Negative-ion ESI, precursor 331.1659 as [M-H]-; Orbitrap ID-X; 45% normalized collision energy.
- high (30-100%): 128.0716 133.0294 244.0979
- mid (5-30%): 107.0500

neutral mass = 332.1736
formula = C18H24N2O4
fragments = 244.0979 C14H14NO3-, 133.0294 C8H5O2-, 128.0716 C6H10NO2-, 107.0500 C7H7O-
neutral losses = C4H9NO (morpholine) to 244.0979
groups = amide, phenol, benzene ring, piperidine, morpholine
smiles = O=C(Cc1cccc(O)c1)N1CCC(C(=O)N2CCOCC2)CC1
name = 2-(3-hydroxyphenyl)-1-[4-(morpholine-4-carbonyl)piperidin-1-yl]ethan-1-one
